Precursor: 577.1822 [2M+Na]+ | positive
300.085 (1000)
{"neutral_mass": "277.0964", "formula": "C15H11N5O", "rdbe": "13", "instrument": "Bruker timsTOF Pro 2", "collision_energy": "20 eV", "ccs": "285.7"}
